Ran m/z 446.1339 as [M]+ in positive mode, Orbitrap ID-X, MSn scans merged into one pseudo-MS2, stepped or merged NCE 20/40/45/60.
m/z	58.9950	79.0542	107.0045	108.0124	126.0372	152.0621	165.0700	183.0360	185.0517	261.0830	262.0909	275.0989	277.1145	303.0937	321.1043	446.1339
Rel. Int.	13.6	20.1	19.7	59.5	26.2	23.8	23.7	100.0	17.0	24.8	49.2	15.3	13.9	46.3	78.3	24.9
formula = C26H25NO2PS+
groups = ester; benzene ring; thiazole
smiles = Cc1ncsc1CCOC(=O)C[P+](c1ccccc1)(c1ccccc1)c1ccccc1
